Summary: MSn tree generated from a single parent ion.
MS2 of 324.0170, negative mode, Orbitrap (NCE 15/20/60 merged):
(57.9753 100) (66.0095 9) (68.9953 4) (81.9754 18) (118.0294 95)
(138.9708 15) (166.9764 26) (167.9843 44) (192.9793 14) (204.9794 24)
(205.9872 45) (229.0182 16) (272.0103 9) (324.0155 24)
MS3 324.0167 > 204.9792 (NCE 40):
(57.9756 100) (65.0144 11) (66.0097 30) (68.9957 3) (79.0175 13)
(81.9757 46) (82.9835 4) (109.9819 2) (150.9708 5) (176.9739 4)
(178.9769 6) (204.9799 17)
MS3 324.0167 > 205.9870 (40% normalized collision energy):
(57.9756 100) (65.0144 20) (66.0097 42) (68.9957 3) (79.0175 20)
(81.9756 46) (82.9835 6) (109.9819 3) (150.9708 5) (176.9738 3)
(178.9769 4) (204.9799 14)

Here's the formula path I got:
C12H5F3N5OS- -(C7H5NO)-> C5F3N4S-
Question: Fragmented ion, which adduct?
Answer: [M-H]-
Question: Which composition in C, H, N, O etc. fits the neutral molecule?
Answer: C12H6F3N5OS
Question: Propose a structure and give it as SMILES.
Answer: FC(F)(F)c1nnc2sc(Cc3noc4ccccc34)nn12
